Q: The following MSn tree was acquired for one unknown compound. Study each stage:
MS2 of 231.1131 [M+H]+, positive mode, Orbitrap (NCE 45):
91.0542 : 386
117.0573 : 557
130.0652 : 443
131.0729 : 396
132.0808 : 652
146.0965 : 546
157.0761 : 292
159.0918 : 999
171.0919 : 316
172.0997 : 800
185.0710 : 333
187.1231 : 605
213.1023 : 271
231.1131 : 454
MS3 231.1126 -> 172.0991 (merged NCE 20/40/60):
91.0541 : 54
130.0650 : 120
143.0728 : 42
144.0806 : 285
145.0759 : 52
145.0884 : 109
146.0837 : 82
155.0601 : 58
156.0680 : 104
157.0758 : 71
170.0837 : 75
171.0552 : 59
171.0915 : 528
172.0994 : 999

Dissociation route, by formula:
C13H15N2O2+ -(C2H3O2)-> C11H12N2+
1. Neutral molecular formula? C13H14N2O2
2. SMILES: Cc1ccc(-n2ncc(C(=O)O)c2CC)cc1
